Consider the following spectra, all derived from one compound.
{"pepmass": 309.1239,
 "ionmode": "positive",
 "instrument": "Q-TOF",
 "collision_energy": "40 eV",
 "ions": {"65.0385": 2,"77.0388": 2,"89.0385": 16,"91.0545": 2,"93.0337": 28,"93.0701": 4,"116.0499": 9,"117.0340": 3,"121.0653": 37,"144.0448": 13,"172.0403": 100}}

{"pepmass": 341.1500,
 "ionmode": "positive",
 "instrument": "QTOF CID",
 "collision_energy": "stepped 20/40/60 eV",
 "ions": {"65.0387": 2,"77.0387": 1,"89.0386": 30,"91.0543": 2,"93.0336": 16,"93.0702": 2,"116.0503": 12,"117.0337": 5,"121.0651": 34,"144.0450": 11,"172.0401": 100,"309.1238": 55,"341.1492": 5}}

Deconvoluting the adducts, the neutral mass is 340.1428 from 309.1239 as [M+H-CH3OH]+; 340.1427 from 341.1500 as [M+H]+.
What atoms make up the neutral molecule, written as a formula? C19H20N2O4. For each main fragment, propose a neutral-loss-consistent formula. from the [M+H]+ precursor, 309.1238 C18H17N2O3+; 172.0401 C10H6NO2+; 121.0651 C8H9O+; 93.0336 C6H5O+; 89.0386 C7H5+. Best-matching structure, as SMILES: COC(=O)C1C2CCC(C2)C1NC(=O)c1ccc(-c2cnco2)cc1.
